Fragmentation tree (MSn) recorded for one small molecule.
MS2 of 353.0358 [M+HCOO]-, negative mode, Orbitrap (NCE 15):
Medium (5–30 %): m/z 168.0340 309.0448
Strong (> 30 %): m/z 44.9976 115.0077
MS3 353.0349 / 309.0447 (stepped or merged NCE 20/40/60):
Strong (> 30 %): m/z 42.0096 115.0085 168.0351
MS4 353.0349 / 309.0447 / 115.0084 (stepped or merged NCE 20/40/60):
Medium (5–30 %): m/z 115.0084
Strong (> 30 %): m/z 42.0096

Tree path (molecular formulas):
C9H9N10O2S2-, minus CO2 gives C8H9N10S2-, minus C6H6N6S gives C2H3N4S-
Question: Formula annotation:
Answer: C8H8N10S2
Question: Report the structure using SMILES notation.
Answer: Cn1nnnc1Sc1ccc(Sc2nnnn2C)nn1
